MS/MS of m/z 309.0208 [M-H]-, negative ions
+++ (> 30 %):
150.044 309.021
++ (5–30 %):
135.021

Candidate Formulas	C8H9F2N4O5P (+0.7 ppm), C14H12Cl2N2O2 (+1.6 ppm), C13H12ClN2O3P (+2.2 ppm); 94 CHNOPSFCl formulas within 10 ppm
Formula	C14H12Cl2N2O2
Smiles	CC(=O)Nc1ccc(=O)n(Cc2ccc(Cl)c(Cl)c2)c1
Name	N-{1-[(3,4-dichlorophenyl)methyl]-6-oxo-1,6-dihydropyridin-3-yl}acetamide
Instrument	Bruker timsTOF Pro 2
Collision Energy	20 eV
Ccs	172.8
